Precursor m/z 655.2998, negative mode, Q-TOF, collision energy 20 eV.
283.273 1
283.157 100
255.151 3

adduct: [2M-H]-
neutral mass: 328.1535
formula: C17H20N4O3
smiles: Cc1ccc(C(=O)N2CCCC(n3cc(C(=O)O)nn3)C2)cc1C
name: 1-[1-(3,4-dimethylbenzoyl)piperidin-3-yl]-1H-1,2,3-triazole-4-carboxylic acid
